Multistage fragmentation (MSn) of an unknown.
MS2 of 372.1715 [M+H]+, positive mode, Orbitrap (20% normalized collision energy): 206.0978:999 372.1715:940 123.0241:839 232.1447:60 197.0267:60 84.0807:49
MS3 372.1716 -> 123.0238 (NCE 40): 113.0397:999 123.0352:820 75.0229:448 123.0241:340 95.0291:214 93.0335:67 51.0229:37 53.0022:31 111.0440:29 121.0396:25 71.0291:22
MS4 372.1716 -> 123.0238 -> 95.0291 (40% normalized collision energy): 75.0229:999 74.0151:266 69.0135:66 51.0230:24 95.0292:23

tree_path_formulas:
C20H23FN3O3+ -(C13H19N3O2)-> C7H4FO+ -(CO)-> C6H4F+
formula	C20H22FN3O3
smiles	O=C(NC1CCN(C(=O)c2ccccc2F)CC1)c1onc2c1CCCC2
